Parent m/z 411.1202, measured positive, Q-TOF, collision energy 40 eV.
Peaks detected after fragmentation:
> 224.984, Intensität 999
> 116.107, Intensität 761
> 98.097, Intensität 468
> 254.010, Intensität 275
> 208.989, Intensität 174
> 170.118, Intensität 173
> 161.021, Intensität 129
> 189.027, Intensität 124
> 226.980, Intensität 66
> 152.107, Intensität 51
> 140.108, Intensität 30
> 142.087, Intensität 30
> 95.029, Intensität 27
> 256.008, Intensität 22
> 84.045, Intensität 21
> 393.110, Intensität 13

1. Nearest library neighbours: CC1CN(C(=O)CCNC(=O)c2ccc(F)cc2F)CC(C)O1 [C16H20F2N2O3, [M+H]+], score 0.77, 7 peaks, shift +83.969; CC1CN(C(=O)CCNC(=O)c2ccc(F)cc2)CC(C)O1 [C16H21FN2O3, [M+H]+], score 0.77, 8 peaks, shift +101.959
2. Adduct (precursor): [M+H]+
3. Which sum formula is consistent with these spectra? C16H21F3N2O5S
4. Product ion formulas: 224.984 C7H4F3O3S+; 116.107 C6H14NO+; 98.097 C6H12N+
5. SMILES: CC1CN(C(=O)CCNS(=O)(=O)c2ccc(OC(F)(F)F)cc2)CC(C)O1
